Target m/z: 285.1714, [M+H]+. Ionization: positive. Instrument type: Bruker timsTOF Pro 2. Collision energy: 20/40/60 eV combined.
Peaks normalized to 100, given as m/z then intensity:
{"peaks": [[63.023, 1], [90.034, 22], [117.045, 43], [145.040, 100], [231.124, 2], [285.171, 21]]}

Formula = C16H20N4O
Groups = amide; tertiary amine; benzene ring; piperazine; pyrazole
Smiles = O=C(c1ccc2[nH]ncc2c1)N1CCN(CC2CC2)CC1
